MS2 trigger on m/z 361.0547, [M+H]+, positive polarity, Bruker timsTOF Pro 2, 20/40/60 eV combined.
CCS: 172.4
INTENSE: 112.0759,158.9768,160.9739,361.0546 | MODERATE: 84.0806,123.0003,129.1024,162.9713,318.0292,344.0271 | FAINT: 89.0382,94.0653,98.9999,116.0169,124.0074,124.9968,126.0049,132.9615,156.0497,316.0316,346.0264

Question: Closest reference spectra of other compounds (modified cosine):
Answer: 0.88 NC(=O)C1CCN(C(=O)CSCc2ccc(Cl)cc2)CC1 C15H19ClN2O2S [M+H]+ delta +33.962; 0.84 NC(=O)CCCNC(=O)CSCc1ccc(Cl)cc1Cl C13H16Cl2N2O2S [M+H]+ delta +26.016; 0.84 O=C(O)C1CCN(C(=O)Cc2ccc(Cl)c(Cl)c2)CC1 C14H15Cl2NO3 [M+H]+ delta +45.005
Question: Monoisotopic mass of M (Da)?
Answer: 360.0466
Question: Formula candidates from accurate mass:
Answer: C12H17N4O3PS2 (-1.5 ppm), C15H18Cl2N2O2S (+2.3 ppm), C21H12O4S (+5.0 ppm), C12H13ClF4N2O4 (-7.1 ppm); 161 CHNOPSFCl formulas within 10 ppm
Question: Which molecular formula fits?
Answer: C15H18Cl2N2O2S
Question: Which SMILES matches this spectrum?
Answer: NC(=O)C1CCN(C(=O)CSCc2ccc(Cl)c(Cl)c2)CC1
